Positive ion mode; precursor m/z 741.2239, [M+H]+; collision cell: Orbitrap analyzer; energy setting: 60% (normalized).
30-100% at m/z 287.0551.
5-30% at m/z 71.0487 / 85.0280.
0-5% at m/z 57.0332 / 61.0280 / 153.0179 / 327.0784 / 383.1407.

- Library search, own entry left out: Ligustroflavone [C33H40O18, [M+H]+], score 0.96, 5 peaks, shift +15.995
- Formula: C33H40O19
- Which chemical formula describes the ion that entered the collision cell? C33H41O19+
- Annotated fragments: 287.0551 C15H11O6+; 85.0280 C4H5O2+; 71.0487 C4H7O+
- Likely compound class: Phenylpropanoids and polyketides / Flavonoids
- From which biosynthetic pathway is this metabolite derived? Shikimates and Phenylpropanoids > Flavonoids
- What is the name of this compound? Robinin
- Write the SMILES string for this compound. CC1OC(OCC2OC(Oc3c(-c4ccc(O)cc4)oc4cc(OC5OC(C)C(O)C(O)C5O)cc(O)c4c3=O)C(O)C(O)C2O)C(O)C(O)C1O
- Taxonomic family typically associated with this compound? Fabaceae
